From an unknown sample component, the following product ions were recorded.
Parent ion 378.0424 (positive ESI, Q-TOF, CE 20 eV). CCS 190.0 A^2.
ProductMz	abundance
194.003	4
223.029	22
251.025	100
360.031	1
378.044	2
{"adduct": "[M+H]+", "formula": "C15H12ClN5O3S", "smiles": "Cc1nc2c(=O)[nH]c(SCC(=O)Nc3ccc(Cl)cc3)nc2nc1O"}
